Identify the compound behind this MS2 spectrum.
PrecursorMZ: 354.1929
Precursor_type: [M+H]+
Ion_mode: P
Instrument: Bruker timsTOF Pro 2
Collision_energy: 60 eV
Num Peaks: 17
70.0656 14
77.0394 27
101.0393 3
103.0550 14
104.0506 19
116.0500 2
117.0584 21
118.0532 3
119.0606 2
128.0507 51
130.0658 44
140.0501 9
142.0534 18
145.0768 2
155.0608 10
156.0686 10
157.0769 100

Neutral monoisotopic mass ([M+H]+): 354.1929 - 1.0073 = 353.1856 Da
Formula: C19H23N5O2, +1.3 ppm, RDBE 11 (one of 34 candidates at 10 ppm).
Main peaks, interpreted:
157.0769 C10H9N2+, loss of C9H15N3O2
142.0534 C9H6N2+, loss of C10H18N3O2
128.0507 C9H6N+, loss of C10H18N4O2
104.0506 C7H6N+, loss of C12H18N4O2
77.0394 C6H5+, loss of C13H19N5O2; phenyl
Here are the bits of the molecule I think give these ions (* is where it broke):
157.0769 *Cc1cnn(-c2ccccc2)c1
142.0534 *c1cnn(-c2ccccc2)c1
77.0394 *c1ccccc1
These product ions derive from O=C(NC1CC1)C1CCCN1C(=O)NCc1cnn(-c2ccccc2)c1, molecular formula C19H23N5O2.
